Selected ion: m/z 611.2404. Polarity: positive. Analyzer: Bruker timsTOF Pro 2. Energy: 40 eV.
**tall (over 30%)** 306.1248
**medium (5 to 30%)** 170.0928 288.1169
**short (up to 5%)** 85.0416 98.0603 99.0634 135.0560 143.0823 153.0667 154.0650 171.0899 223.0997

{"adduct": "[2M+H]+", "formula": "C15H16FN3O3", "fragments": "306.1248 C15H17FN3O3+; 170.0928 C7H12N3O2+; 154.0650 C11H8N+", "smiles": "C(C(=O)NC1COCC1Oc1cn[nH]c1)c1ccccc1F"}
